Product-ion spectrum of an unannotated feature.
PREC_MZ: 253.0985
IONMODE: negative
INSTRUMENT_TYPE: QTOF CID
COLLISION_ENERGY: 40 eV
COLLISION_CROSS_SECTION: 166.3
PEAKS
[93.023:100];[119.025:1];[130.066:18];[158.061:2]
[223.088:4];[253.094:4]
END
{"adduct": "[M-H]-", "formula": "C15H14N2O2", "smiles": "Cc1cccc2c1CCN2C(=O)c1cc[nH]c(=O)c1"}
